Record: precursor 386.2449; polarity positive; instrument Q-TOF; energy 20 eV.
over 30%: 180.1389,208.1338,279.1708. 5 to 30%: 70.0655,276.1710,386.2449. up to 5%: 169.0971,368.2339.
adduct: [M+H]+
neutral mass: 385.2365
formula: C22H31N3O3
fragments: 279.1708 C15H23N2O3+; 276.1710 C15H22N3O2+; 208.1338 C12H18NO2+; 180.1389 C11H18NO+; 70.0655 C4H8N+
diagnostic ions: 70.0655 = pyrrolinium (proline/pyrrolidine immonium)
smiles: C1CCN(C(=O)C2CCCCC2)C1C(=O)NCCC(=O)N(C)c1ccccc1
